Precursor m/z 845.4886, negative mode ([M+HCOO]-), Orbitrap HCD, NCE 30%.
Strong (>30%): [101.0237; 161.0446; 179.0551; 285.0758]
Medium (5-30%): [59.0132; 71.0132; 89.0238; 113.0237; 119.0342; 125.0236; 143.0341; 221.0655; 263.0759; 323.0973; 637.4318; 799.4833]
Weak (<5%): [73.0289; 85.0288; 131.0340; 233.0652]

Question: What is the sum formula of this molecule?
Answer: C42H72O14
Question: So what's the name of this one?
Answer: Mogroside IIA1
Question: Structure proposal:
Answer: CC(CCC(OC1OC(COC2OC(CO)C(O)C(O)C2O)C(O)C(O)C1O)C(C)(C)O)C1CCC2(C)C3CC=C4C(CCC(O)C4(C)C)C3(C)C(O)CC12C
